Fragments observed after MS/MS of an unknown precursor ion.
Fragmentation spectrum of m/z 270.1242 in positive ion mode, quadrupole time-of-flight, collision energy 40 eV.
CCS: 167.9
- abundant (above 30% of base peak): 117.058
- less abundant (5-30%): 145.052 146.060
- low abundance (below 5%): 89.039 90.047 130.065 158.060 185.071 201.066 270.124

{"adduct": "[M+H]+", "neutral_mass": "269.1164", "precursor_ion": "C15H16N3O2+", "fragments": "146.060 C9H8NO+; 145.052 C9H7NO+; 117.058 C8H7N+", "formula": "C15H15N3O2", "rdbe": "10", "groups": "benzene ring, pyridine", "smiles": "CCCc1nc(COc2ccc3ncccc3c2)no1"}
